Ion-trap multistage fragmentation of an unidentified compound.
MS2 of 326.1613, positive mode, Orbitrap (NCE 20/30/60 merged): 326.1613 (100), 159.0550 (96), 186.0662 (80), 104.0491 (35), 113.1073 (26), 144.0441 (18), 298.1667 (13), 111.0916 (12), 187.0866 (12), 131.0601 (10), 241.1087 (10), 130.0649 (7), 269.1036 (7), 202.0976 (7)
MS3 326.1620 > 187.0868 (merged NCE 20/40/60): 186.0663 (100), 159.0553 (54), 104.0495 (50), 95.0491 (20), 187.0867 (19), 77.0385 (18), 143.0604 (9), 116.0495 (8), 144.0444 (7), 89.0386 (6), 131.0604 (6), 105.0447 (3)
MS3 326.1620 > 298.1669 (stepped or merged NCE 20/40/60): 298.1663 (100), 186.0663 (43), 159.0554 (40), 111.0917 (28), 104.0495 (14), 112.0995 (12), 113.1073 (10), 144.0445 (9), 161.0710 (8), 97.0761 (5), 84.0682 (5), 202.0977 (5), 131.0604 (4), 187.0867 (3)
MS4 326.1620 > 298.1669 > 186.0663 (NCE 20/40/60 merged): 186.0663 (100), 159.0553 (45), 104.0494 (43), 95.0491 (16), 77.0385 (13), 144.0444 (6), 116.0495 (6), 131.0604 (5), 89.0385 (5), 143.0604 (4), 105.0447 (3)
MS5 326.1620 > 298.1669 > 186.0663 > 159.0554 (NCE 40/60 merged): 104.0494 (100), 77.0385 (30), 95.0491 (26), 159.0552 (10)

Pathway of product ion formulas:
C17H20N5O2+ -(C6H9N3O)-> C11H11N2O+
C17H20N5O2+ -(CO)-> C16H20N5O+ -(C6H12N2)-> C10H8N3O+ -(CHN)-> C9H7N2O+
ADDUCT	[M+H]+
FORMULA	C17H19N5O2
SMILES	Cc1ccc(-n2cnnc2)c(C(=O)N2CCN(C3CC3)C(=O)C2)c1
NAME	1-cyclopropyl-4-[5-methyl-2-(4H-1,2,4-triazol-4-yl)benzoyl]piperazin-2-one
